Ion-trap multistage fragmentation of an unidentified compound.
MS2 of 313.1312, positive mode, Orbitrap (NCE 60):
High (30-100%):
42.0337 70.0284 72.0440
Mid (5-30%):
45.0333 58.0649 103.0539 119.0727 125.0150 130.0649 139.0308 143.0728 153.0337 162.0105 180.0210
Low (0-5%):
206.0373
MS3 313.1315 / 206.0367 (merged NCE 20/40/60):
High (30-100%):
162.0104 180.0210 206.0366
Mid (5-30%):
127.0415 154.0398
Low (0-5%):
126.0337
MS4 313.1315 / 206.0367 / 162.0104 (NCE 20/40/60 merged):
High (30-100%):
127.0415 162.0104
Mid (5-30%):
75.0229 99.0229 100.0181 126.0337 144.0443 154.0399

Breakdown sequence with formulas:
C15H22ClN2O3+, minus C4H13NO2 gives C11H9ClNO+, minus C2H4O gives C9H5ClN+
Question: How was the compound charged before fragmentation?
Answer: [M+H]+
Question: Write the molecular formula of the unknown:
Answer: C15H21ClN2O3
Question: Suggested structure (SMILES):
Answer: COCC(C)NC(=O)N1CCOC(c2ccc(Cl)cc2)C1
